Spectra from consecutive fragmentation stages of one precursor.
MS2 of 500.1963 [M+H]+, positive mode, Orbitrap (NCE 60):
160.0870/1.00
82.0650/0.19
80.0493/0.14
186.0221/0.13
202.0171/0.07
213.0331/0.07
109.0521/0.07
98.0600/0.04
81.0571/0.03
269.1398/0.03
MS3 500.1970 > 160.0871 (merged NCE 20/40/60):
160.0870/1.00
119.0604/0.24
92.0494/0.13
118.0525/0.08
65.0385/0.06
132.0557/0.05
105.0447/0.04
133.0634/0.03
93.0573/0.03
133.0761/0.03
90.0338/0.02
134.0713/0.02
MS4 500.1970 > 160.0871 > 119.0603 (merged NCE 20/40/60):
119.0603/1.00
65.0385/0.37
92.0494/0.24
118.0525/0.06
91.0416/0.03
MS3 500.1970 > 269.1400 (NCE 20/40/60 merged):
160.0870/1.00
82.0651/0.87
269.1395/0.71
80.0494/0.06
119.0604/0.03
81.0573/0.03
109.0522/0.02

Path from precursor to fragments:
C24H30N5O5S+ -(C15H20N2O5S)-> C9H10N3+ -(C2H3N)-> C7H7N2+
C24H30N5O5S+ -(C9H13NO4S)-> C15H17N4O+
formula: C24H29N5O5S
class: Organoheterocyclic compounds / Benzimidazoles
smiles: C1(C(=O)N2CCn3c2nc2ccccc23)CCN(S(=O)(=O)c2c(C)[nH]c(C)c2C(=O)OCC)CC1
